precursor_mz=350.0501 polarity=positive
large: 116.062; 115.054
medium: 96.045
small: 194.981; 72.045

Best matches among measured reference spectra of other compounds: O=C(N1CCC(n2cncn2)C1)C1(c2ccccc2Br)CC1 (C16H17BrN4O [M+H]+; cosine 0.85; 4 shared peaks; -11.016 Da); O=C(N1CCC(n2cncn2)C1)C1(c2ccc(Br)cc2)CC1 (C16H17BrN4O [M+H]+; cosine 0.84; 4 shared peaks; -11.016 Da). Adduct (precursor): [M+H]+. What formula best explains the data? C15H16BrN3O2. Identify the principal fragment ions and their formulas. 116.062 C9H8+; 115.054 C9H7+; 96.045 C5H6NO+. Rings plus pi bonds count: 9. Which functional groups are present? urea; benzene ring; aryl bromide. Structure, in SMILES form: Cc1cc(CNC(=O)NC2CCc3c(Br)cccc32)on1. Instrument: Bruker timsTOF Pro 2. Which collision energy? 60 eV. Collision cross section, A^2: 173.2.
